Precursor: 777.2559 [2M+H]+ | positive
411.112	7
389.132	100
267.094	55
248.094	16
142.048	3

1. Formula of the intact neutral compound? C20H18F2N2O4
2. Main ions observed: 267.094 C13H13F2N2O2+
3. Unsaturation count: 12
4. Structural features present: amide; lactam; phenol; benzene ring; aryl fluoride
5. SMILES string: O=C(C1CC(=O)N(c2c(F)cccc2F)C1)N1CCOc2cc(O)ccc2C1
6. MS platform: Bruker timsTOF Pro 2
7. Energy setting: 40 eV
8. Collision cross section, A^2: 260.9
